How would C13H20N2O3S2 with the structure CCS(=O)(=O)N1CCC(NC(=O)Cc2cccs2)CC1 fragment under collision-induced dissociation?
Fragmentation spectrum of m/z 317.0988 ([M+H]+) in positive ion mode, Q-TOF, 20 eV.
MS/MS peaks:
84.0810:11[C5H10N+] 97.0114:59[C5H5S+] 99.0068:3 99.0269:2[C5H7S+] 122.0278:24[C3H8NO2S+] 125.0063:11[C6H5OS+] 142.0328:7[C6H8NOS+] 176.0747:95[C7H14NO2S+] 178.0720:6 193.1012:100[C7H17N2O2S+] 195.0984:7 289.1036:7[C12H21N2O2S2+] 317.0992:98[C13H21N2O3S2+]
Collision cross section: 167.3
